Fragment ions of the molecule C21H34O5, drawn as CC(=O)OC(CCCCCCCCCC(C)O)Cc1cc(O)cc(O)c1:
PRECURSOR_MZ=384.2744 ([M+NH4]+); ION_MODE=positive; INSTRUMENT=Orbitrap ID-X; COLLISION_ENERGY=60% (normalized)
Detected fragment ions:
55.0541 , 16 (C4H7+)
67.0540 , 11 (C5H7+)
68.9969 , 5 (C3HO2+)
69.0696 , 10 (C5H9+)
81.0696 , 14 (C6H9+)
83.0853 , 4 (C6H11+)
95.0490 , 3 (C6H7O+)
95.0853 , 7 (C7H11+)
107.0489 , 3 (C7H7O+)
121.0647 , 6 (C8H9O+)
123.0439 , 100 (C7H7O2+)
135.0802 , 4 (C9H11O+)
137.0596 , 5 (C8H9O2+)
149.0596 , 40 (C9H9O2+)
163.0754 , 23 (C10H11O2+)
177.0913 , 4 (C11H13O2+)
